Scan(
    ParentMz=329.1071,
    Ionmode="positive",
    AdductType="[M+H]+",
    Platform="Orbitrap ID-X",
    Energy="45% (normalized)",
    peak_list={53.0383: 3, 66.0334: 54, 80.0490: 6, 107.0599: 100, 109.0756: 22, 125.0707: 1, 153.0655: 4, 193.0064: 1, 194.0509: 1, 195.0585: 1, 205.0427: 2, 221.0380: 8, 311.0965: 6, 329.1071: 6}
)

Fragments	311.0965 C16H15N4OS+, 221.0380 C10H9N2O2S+, 109.0756 C6H9N2+, 107.0599 C6H7N2+
Formula	C16H16N4O2S
Smiles	CCOc1ccc2nc(NC(=O)c3ncnc(C)c3C)sc2c1
